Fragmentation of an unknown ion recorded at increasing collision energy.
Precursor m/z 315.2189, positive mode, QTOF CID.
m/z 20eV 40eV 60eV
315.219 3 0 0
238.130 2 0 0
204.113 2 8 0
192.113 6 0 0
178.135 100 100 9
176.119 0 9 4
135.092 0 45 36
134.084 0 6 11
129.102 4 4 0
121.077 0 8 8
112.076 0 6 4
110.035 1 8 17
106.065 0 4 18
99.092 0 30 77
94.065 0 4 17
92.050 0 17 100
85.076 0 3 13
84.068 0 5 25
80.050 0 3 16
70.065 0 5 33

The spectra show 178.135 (C10H16N3+) as the strongest signal at low energy, with 92.050 (C6H6N+) taking its place at high energy.
Adduct	[M+H]+
Formula	C18H26N4O
Smiles	O=C(NCCC1=CCCC1)N1CCN(Cc2ccccn2)CC1
